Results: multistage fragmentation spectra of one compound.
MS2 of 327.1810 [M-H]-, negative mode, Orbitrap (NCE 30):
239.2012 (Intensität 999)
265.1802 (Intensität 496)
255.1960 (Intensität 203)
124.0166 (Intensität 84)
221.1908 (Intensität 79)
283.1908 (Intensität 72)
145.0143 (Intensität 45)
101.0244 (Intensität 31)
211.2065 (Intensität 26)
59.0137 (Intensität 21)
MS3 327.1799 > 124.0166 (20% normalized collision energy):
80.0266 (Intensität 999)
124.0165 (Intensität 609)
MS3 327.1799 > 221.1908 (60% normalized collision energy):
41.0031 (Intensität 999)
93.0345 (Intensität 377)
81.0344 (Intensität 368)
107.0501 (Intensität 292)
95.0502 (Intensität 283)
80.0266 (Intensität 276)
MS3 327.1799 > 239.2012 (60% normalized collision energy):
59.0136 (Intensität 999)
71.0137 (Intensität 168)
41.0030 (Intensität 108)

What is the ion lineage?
C17H27O6- -(C11H23O3)-> C6H4O3-
C17H27O6- -(C2H2O5)-> C15H25O-
C17H27O6- -(C2O4)-> C15H27O2-
Formula: C17H28O6
Smiles: CCCCCCCCCCC(C(=O)O)C1(C(=O)O)CCC(=O)O1
Name: Spiculisporic acid
